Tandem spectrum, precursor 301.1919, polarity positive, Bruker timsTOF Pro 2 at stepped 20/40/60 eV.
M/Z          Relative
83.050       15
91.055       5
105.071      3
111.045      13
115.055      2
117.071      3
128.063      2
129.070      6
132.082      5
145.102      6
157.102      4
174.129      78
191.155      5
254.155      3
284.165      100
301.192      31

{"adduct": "[M+H]+", "formula": "C18H24N2O2", "smiles": "NCC1(c2ccccc2)CCN(C(=O)C2C3COCC32)CC1"}
